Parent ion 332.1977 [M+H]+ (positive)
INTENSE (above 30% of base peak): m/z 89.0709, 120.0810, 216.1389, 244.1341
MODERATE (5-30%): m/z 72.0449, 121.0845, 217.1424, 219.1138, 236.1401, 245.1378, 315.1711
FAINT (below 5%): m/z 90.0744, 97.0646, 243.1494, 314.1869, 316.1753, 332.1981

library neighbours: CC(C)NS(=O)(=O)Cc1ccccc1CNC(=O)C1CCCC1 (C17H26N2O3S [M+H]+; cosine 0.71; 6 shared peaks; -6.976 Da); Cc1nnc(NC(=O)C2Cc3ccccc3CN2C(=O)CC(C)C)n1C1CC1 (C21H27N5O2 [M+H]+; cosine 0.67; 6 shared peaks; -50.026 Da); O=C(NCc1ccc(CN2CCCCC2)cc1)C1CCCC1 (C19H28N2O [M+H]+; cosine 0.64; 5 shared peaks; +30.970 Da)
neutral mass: 331.1896
formula: C18H25N3O3
fragments: 315.1711 C18H23N2O3+; 244.1341 C15H18NO2+; 216.1389 C14H18NO+; 120.0810 C8H10N+; 89.0709 C3H9N2O+
groups: amide; benzene ring
name: N-(2-carbamoylethyl)-2-(cyclopentylformamido)-3-phenylpropanamide
smiles: NC(=O)CCNC(=O)C(Cc1ccccc1)NC(=O)C1CCCC1
instrument: Bruker timsTOF Pro 2
collision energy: 20 eV
ccs: 182.0
